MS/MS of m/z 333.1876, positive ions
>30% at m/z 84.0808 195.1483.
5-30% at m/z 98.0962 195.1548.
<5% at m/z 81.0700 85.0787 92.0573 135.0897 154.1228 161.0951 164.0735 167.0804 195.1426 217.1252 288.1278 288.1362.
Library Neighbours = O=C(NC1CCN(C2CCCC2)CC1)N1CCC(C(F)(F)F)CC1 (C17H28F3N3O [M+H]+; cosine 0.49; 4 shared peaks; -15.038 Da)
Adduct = [M+Na]+
Candidate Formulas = C11H30N6S2 (+3.4 ppm), C10H27ClN8O (-4.0 ppm), C15H26N4O3 (-6.8 ppm); 15 CHNOPSFCl formulas within 10 ppm
Formula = C15H26N4O3
Fragments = 288.1278 C13H19N3NaO3+; 195.1483 C11H19N2O+; 167.0804 C8H11N2O2+; 98.0962 C6H12N+; 84.0808 C5H10N+; 81.0700 C6H9+
Diagnostic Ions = 84.0808 = tetrahydropyridinium (piperidine type)
Smiles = CCNC(=O)NC(=O)CN1CCCCC1C(=O)N1CCCC1
Instrument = Bruker timsTOF Pro 2
Collision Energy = 40 eV
Ccs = 183.2
